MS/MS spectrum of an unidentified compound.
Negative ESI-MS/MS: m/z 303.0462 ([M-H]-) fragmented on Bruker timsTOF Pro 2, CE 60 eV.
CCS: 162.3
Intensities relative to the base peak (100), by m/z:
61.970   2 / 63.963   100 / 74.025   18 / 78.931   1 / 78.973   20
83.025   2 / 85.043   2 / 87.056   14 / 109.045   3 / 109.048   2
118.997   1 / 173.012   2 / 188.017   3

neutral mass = 304.0529
precursor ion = C11H12FN2O5S-
fragments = 78.973 HNO2S-, 74.025 C2H4NO2-, 63.963 O2S-
diagnostic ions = 74.025 = glycinate
formula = C11H13FN2O5S
rdbe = 6
groups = carboxylic acid, amide, sulfonamide, benzene ring, aryl fluoride
smiles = O=C(O)CNC(=O)CNS(=O)(=O)Cc1ccc(F)cc1
